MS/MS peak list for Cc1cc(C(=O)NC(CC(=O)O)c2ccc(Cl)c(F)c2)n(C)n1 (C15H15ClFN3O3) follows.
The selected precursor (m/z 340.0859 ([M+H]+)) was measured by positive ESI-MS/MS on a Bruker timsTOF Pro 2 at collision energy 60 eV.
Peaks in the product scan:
strong (>30%): 95.0301 [C6H4F+] 97.0765 [C5H9N2+] 123.0557 [C6H7N2O+] 128.9909 [C6H3ClF+] 131.0062 [C6H5ClF+] 156.0019 [C7H4ClFN+] 183.9966 [C8H4ClFNO+]
medium (5-30%): 81.0450 [C4H5N2+]
